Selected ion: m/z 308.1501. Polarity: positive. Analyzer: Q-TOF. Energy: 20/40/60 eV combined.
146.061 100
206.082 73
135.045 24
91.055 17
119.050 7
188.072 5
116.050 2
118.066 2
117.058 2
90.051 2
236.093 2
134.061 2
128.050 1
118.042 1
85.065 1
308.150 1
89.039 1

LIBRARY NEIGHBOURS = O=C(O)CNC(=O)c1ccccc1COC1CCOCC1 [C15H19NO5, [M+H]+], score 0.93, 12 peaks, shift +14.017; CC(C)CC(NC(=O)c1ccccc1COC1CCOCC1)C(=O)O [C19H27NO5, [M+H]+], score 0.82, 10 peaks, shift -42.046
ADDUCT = [M+H]+
NEUTRAL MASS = 307.1420
FORMULA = C16H21NO5
FRAGMENTS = 206.082 C11H12NO3+; 188.072 C11H10NO2+; 146.061 C9H8NO+; 135.045 C8H7O2+; 119.050 C8H7O+; 91.055 C7H7+
SMILES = O=C(O)CCNC(=O)c1ccccc1COC1CCOCC1
NAME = 3-({2-[(oxan-4-yloxy)methyl]phenyl}formamido)propanoic acid
